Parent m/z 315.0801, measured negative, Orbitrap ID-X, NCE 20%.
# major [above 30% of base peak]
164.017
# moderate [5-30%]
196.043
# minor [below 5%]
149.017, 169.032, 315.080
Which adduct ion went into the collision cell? [M-H]-
How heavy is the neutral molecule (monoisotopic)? 316.0882
Which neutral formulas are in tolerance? C19H12F4 (-0.4 ppm), C13H20ClF3OS (-0.5 ppm), C16H16N2O3S (-2.5 ppm), C14H10F2N6O (-3.3 ppm); 32 CHNOPSFCl formulas within 5 ppm
Neutral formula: C16H16N2O3S
Predicted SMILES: COC(=O)c1c(NC(=O)Nc2ccccc2)sc2c1CCC2
What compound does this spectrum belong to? methyl 2-[(phenylcarbamoyl)amino]-5,6-dihydro-4H-cyclopenta[b]thiophene-3-carboxylate
